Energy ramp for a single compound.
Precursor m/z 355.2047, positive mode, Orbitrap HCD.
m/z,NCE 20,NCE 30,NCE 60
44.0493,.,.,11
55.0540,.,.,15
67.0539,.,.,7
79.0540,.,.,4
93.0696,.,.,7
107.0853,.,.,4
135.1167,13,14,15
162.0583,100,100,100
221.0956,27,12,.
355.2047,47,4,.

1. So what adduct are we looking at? [M+H]+
2. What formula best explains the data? C18H30N2O3S
3. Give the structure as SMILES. CN(CC(=O)N(C)C1C2CC3CC(C2)CC1C3)C1CCS(=O)(=O)C1
